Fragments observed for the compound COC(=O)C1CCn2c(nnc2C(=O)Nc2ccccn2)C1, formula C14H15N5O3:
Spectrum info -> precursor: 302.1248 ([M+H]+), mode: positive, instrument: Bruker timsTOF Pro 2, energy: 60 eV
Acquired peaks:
[78.034,100] "C5H4N+"
[80.050,2] "C5H6N+"
[82.040,5] "C3H4N3+"
[95.061,17] "C5H7N2+"
[96.056,2] "C4H6N3+"
[107.048,8]
[120.056,11] "C6H6N3+"
[121.040,76] "C6H5N2O+"
[122.072,87] "C6H8N3+"
[150.067,2] "C7H8N3O+"
[182.093,7] "C8H12N3O2+"
